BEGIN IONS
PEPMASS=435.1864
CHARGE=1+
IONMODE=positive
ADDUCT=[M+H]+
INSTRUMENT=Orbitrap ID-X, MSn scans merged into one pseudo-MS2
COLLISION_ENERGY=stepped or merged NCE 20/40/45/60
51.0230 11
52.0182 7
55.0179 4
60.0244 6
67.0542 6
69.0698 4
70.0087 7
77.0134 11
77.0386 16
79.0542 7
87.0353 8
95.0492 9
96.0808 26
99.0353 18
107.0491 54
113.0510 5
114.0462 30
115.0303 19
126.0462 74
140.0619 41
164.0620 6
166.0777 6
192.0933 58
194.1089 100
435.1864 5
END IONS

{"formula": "C21H27FN4O3S", "smiles": "CC(C)S(=O)(=O)c1ccc(CC(=O)NCC2CCN(c3ncc(F)cn3)CC2)cc1"}
